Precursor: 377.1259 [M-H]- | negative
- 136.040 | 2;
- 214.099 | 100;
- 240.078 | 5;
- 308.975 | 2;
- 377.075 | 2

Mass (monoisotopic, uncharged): 378.1328. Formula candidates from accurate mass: C20H18N4O4 (+1.0 ppm), C17H22ClF3N2O2 (+2.6 ppm), C9H21ClF2N8O4 (-2.8 ppm); 61 CHNOPSFCl formulas within 5 ppm. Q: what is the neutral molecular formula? C20H18N4O4. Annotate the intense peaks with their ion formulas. 240.078 C13H10N3O2-, 214.099 C12H12N3O-. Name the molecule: 3-(2H-1,3-BENZODIOXOL-5-YL)-1-{11-OXO-6H,7H,8H,9H,11H-PYRIDO[2,1-B]QUINAZOLIN-2-YL}UREA. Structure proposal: O=C(Nc1ccc2c(c1)OCO2)Nc1ccc2nc3n(c(=O)c2c1)CCCC3. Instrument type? Orbitrap ID-X. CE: NCE 20.
